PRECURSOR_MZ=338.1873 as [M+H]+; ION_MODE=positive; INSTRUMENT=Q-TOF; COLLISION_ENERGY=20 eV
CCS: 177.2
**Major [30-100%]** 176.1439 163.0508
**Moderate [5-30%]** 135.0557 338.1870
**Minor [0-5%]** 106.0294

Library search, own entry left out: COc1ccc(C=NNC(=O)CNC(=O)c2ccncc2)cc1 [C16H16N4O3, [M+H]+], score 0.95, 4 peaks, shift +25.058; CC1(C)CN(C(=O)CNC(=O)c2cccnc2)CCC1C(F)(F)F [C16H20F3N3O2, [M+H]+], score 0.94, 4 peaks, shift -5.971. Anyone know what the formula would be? C20H23N3O2. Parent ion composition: C20H24N3O2+. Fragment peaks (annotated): 176.1439 C12H18N+; 163.0508 C8H7N2O2+; 135.0557 C7H7N2O+. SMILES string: CC1(c2ccccc2)CCCN(C(=O)CNC(=O)c2ccccn2)C1.
